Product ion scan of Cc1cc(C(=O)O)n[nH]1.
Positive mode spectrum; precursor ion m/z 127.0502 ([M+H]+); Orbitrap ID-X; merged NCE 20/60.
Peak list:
**>30%** 127.0498 [C5H7N2O2+]
**5-30%** 109.0393 [C5H5N2O+], 54.0336, 53.0383
**<5%** 53.0020
